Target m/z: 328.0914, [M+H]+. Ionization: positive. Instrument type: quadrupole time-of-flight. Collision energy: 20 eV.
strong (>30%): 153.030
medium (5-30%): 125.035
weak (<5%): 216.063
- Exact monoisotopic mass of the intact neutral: 327.0831
- formula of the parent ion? C14H13F3N3O3+
- Interpreted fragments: 216.063 C10H9F3NO+, 153.030 C6H5N2O3+, 125.035 C5H5N2O2+
- What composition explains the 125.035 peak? C5H5N2O2+
- Loss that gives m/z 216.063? C4H4N2O2
- What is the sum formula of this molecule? C14H12F3N3O3
- Double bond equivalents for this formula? 9
- What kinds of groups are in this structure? amide, benzene ring, trifluoromethyl
- Elucidated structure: O=C(Cn1[nH]c(=O)ccc1=O)NCc1cccc(C(F)(F)F)c1
